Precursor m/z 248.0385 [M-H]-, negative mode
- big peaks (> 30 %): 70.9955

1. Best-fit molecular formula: C12H11NO3S
2. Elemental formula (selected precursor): C12H10NO3S-
3. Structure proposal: COc1ccc(-c2nc(C)c(C(=O)O)s2)cc1
4. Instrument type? Orbitrap ID-X
5. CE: 60% (normalized)
